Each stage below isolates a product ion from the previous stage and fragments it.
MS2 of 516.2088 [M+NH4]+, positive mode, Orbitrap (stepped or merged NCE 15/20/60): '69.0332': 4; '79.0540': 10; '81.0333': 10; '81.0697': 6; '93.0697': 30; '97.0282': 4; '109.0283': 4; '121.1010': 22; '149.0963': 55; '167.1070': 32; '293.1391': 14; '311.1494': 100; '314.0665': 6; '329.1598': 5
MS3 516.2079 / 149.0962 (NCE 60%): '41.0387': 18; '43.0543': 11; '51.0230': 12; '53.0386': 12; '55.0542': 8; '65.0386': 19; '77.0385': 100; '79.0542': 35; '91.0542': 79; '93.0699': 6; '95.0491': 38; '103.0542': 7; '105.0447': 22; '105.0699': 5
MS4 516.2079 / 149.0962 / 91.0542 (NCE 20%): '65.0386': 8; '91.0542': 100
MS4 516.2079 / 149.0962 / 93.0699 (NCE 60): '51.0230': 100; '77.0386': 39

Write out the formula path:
C23H34NO12+, minus C13H21NO11 gives C10H13O+, minus C3H6O gives C7H7+
C23H34NO12+, minus C13H21NO11 gives C10H13O+, minus C3H4O gives C7H9+
1. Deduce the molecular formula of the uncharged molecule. C23H30O12
2. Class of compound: Lipids and lipid-like molecules > Saccharolipids
3. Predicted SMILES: CC(C)(O)C1CC=C(C(=O)OCC2OC(Oc3c(O)cc(C(=O)O)cc3O)C(O)C(O)C2O)CC1
